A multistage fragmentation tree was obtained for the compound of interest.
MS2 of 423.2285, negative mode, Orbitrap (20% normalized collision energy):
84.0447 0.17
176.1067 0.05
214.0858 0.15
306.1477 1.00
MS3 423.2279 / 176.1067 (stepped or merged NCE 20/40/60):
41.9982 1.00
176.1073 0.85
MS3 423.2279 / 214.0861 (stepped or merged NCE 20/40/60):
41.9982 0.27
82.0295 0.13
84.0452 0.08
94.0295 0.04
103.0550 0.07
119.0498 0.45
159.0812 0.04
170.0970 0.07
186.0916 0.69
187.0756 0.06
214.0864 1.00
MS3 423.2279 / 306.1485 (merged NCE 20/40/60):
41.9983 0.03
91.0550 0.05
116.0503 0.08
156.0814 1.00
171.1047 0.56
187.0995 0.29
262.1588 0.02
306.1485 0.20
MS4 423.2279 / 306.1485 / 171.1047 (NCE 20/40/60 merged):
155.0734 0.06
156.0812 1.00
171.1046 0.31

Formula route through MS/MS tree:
C25H31N2O4-, minus C12H19NO2 gives C13H12NO2-
C25H31N2O4-, minus C5H11NO2 gives C20H20NO2-, minus C8H7O2 gives C12H13N-
Adduct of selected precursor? [M-H]-
Assigned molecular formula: C25H32N2O4
SMILES: COC(=O)CCCNC(=O)C(Cc1ccccc1)NC(=O)c1ccc(C(C)(C)C)cc1
